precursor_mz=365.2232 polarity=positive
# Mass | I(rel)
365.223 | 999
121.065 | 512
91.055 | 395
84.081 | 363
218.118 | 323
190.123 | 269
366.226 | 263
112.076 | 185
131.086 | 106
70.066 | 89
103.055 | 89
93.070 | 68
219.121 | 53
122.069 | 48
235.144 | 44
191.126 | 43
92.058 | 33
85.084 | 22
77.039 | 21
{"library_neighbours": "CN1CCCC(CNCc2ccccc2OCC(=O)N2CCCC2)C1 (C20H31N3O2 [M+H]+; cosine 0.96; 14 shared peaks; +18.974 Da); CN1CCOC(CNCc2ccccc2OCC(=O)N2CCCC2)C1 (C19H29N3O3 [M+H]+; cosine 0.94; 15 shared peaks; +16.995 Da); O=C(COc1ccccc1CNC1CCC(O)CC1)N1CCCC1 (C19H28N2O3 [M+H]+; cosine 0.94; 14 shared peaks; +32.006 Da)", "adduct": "[M+H]+", "formula": "C23H28N2O2", "fragments": "218.118 C13H16NO2+; 190.123 C12H16NO+; 121.065 C8H9O+; 91.055 C7H7+; 84.081 C5H10N+", "diagnostic_ions": "91.055 = benzyl/tropylium; 77.039 = phenyl; 70.066 = pyrrolinium (proline/pyrrolidine immonium)", "smiles": "O(CC(=O)N1CCCC1)c1ccccc1CNCC1(c2ccccc2)CC1", "instrument": "Bruker timsTOF Pro 2", "collision_energy": "20/40/60 eV combined", "ccs": "191.4"}
